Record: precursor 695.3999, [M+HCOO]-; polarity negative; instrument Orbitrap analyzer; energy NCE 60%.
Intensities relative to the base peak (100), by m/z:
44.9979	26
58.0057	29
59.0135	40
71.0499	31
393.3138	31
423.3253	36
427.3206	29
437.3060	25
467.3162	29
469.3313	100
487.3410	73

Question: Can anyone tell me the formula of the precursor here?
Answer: C37H59O12-
Question: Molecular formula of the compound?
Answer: C36H58O10
Question: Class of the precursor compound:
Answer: Terpene glycosides
Question: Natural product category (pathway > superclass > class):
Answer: Terpenoids; Triterpenoids
Question: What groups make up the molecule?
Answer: ester; alcohol; glycoside
Question: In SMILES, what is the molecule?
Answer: CC1CCC2(C(=O)OC3OC(CO)C(O)C(O)C3O)CCC3(C)C(=CCC4C5(C)CC(O)C(O)C(C)(C)C5CCC43C)C2C1(C)O
Question: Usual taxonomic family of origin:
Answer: Rosaceae
